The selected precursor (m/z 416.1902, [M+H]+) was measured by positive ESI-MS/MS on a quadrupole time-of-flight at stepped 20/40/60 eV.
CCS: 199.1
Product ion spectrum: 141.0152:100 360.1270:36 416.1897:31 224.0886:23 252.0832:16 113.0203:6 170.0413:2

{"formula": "C21H23F2N5O2", "smiles": "CC(C)(C)n1cc(C#N)c(NC(=O)C2CCN(C(=O)c3ccc(F)cc3F)CC2)n1"}
